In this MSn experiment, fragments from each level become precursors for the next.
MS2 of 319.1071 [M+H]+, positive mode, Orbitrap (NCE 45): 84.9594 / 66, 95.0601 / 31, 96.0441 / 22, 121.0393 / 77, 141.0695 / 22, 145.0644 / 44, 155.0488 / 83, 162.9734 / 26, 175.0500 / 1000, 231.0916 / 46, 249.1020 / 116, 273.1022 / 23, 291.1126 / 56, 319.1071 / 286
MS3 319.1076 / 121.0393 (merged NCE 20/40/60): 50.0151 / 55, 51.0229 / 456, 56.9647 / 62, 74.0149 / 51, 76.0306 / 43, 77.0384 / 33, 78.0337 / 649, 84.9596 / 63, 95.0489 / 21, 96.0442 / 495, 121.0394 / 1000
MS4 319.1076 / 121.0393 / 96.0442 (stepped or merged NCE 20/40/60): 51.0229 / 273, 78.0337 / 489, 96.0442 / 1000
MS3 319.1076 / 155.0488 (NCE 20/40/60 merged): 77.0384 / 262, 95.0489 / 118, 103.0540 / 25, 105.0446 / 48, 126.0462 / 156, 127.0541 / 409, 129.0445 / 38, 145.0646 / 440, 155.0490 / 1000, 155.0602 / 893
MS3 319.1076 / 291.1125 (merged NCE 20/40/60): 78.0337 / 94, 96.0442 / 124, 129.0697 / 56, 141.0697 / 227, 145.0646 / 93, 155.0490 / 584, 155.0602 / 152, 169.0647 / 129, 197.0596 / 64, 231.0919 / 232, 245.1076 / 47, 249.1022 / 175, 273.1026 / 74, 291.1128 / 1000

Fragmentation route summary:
C19H15N2O3+, minus C13H10O2 gives C6H5N2O+
C19H15N2O3+, minus C8H8N2O2 gives C11H7O+
C19H15N2O3+, minus CO gives C18H15N2O2+
{"formula": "C19H14N2O3", "smiles": "O=C1CC2c3ccccc3C1C1C(=O)N(c3cccnc3)C(=O)C21", "name": "11-(3-pyridinyl)-11-azatetracyclo[6.5.2.0~2,7~.0~9,13~]pentadeca-2,4,6-triene-10,12,14-trione"}
